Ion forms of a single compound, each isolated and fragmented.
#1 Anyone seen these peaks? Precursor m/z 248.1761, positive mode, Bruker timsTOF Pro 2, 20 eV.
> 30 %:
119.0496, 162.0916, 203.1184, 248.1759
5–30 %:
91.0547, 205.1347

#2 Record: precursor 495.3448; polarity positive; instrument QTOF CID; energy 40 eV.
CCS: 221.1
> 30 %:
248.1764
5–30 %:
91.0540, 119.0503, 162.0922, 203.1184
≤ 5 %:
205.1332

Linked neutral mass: 247.1688 from 248.1761 as [M+H]+; 247.1688 from 495.3448 as [2M+H]+
formula: C14H21N3O
fragments: from the [M+H]+ precursor, 205.1347 C12H17N2O+; 203.1184 C12H15N2O+; 162.0916 C10H12NO+; 119.0496 C8H7O+; 91.0547 C7H7+
name: (3R)-1-{3-[(dimethylamino)methyl]benzoyl}pyrrolidin-3-amine
smiles: C1CC(N)CN1C(=O)c1cccc(CN(C)C)c1
